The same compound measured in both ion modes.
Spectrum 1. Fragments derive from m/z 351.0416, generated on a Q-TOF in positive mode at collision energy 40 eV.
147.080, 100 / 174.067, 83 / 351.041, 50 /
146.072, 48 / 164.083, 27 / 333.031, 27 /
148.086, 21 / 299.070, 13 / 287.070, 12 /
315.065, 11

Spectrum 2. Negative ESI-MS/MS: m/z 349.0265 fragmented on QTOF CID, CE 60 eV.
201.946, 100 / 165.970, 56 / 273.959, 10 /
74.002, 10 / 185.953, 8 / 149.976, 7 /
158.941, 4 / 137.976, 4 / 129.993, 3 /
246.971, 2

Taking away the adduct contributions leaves 350.0343 from 351.0416 as [M+H]+; 350.0338 from 349.0265 as [M-H]-.
FORMULA	C15H12Cl2N4O2
FRAGMENTS	from the [M-H]- precursor, 201.946 C7H2Cl2NO2-; 185.953 C7H2Cl2NO-; 165.970 C7HClNO2-; 158.941 C6HCl2O-; 149.976 C7HClNO-
SMILES	Cc1nn(C)c2ncc(C(=O)Nc3cc(Cl)c(Cl)cc3O)cc12
